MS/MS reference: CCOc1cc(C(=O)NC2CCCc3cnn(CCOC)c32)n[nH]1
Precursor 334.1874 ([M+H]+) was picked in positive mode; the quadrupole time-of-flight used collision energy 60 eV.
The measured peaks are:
| mz | abundance | Ion |
| :--- | :--- | :--- |
| 77.0399 | 42 |  |
| 94.0660 | 46 |  |
| 107.0614 | 64 | C6H7N2+ |
| 111.0199 | 46 | C4H3N2O2+ |
| 120.0817 | 30 | C8H10N+ |
| 121.0770 | 100 | C7H9N2+ |
| 147.0925 | 59 | C9H11N2+ |
| 149.1083 | 60 | C9H13N2+ |
